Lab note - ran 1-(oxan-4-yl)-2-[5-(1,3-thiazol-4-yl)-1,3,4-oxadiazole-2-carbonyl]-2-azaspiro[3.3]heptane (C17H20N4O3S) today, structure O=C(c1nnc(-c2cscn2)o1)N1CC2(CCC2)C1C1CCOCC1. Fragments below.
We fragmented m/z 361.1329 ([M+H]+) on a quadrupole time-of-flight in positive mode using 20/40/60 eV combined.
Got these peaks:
M/Z,I,label
79.0542,31,C6H7+
81.0698,23,C6H9+
91.0545,54,C7H7+
93.0701,64,C7H9+
105.0701,49,C8H9+
111.9853,30,
119.0855,51,C9H11+
121.1015,79,C9H13+
135.1171,27,C10H15+
147.1170,100,C11H15+
151.9916,25,C5H2N3OS+
154.0070,92,C5H4N3OS+
165.1276,42,C11H17O+
197.0130,74,C6H5N4O2S+
209.0126,32,C7H5N4O2S+
361.1331,23,C17H21N4O3S+
CCS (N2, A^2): 186.8
